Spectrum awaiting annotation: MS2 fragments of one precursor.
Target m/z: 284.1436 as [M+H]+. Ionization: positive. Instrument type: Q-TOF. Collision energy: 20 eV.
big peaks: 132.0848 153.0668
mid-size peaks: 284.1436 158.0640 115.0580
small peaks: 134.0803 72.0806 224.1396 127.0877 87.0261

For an [M+H]+ ion, the uncharged species has mass 284.1436 - 1.0073 = 283.1363 Da.
My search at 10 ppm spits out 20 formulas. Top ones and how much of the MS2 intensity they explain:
C10H22FN3O3S -0.9 ppm, 53%
C11H26NO3PS -2.7 ppm, 53%
C13H21N3O2S +3.1 ppm, 95%
C8H22ClN7S +6.1 ppm, 50%
C10H25N3O2S2 -8.8 ppm, 49%
Formula C13H21N3O2S matches the most product ion signal (+3.1 ppm, 5 rings plus double bonds).
Proposed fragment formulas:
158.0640 C7H12NOS+, loss of C6H10N2O
153.0668 C7H9N2O2+, loss of C6H13NS
132.0848 C6H14NS+, loss of C7H8N2O2
115.0580 C6H11S+, loss of C7H11N3O2
72.0806 C4H10N+, loss of C9H12N2O2S
Which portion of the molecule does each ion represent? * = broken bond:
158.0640 *C(=O)N1CCSC(C)(C)C1
153.0668 *C(=O)Nc1cc(C(C)C)on1
132.0848 *N1CCSC(C)(C)C1
115.0580 *CCSC(C)(C)C*
It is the C13H21N3O2S compound drawn as CC(C)c1cc(NC(=O)N2CCSC(C)(C)C2)no1.
